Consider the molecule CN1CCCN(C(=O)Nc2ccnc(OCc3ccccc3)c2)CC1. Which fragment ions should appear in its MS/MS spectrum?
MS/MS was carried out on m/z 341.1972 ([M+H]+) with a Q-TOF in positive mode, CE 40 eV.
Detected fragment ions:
s [above 30% of base peak] at m/z 115.123 [C6H15N2+].
m [5-30%] at m/z 91.054 [C7H7+]; 113.071 [C5H9N2O+].
w [below 5%] at m/z 87.092 [C4H11N2+]; 215.048.
CCS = 262.5
